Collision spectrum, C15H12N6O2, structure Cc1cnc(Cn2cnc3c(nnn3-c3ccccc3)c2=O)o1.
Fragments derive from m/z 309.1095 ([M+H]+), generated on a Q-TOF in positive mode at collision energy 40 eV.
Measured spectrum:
strong (>30%): 96.0447 [C5H6NO+]
medium (5-30%): 131.0607 143.0608 168.0562
weak (<5%): 116.0500 141.0454 214.0724 [C10H8N5O+]
